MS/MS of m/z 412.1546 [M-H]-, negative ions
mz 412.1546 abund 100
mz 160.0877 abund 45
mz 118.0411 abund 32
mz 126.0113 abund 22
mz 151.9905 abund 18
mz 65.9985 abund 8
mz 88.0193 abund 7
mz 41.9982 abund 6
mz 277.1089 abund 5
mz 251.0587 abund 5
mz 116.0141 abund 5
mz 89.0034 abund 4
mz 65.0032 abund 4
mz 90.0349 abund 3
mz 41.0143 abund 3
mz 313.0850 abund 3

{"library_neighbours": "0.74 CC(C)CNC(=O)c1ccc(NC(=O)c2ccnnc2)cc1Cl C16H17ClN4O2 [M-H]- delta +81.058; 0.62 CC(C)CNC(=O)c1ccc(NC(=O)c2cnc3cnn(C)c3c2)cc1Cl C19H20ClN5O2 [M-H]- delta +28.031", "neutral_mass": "413.1619", "formula": "C21H24ClN5O2", "precursor_ion": "C21H23ClN5O2-", "fragments": "277.1089 C16H13N4O-, 251.0587 C12H12ClN2O2-, 160.0877 C9H10N3-, 151.9905 C7H3ClNO-, 126.0113 C6H5ClN-, 118.0411 C6H4N3-, 88.0193 C6H2N-, 41.9982 CNO-", "diagnostic_ions": "41.9982 = cyanate", "smiles": "O=C(Nc1ccc(C(=O)NCC(C)C)c(Cl)c1)c1cnc2c(cnn2C(C)C)c1", "instrument": "Orbitrap ID-X, MSn scans merged into one pseudo-MS2", "collision_energy": "NCE 20/40/45/60 merged"}
